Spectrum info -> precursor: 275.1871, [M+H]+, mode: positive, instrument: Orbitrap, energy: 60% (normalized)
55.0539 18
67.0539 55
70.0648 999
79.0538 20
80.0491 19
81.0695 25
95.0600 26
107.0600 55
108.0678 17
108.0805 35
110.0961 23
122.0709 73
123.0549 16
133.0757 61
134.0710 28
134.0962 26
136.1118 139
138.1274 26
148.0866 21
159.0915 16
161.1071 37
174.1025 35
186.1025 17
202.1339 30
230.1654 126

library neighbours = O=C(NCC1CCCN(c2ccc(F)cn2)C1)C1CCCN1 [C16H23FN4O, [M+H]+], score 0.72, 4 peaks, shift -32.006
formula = C15H22N4O
neutral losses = CH3NO (formamide (or NH3 + CO)) to 230.1654
smiles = NC(=O)c1cc(N2CCC(C3CCCN3)CC2)ccn1
